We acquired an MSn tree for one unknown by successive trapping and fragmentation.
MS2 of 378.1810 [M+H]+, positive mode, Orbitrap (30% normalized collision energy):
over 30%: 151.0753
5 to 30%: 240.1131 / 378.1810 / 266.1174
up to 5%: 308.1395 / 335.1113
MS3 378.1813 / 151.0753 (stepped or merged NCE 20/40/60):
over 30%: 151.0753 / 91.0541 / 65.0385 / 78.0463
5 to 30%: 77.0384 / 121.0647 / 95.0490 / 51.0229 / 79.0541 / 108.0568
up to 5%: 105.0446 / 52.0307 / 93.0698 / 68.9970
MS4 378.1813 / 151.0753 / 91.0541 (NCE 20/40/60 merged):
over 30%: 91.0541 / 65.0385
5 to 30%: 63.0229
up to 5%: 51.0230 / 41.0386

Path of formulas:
C22H24N3O3+, minus C13H13N3O gives C9H11O2+, minus C2H4O2 gives C7H7+
- Formula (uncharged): C22H23N3O3
- Molecular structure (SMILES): CCCc1nnc(-c2cc3ccccc3n2Cc2cc(OC)cc(OC)c2)o1
